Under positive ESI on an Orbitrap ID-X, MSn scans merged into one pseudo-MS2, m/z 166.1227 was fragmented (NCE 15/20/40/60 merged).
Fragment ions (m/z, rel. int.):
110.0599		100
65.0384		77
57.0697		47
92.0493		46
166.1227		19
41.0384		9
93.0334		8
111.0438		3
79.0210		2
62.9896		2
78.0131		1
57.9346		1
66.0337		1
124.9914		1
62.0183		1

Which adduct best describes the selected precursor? [M+H]+. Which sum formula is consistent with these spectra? C10H15NO. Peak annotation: 110.0599 C6H8NO+, 65.0384 C5H5+, 57.0697 C4H9+. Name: 2-(2-methylpropoxy)aniline. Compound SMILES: CC(C)COc1ccccc1N.
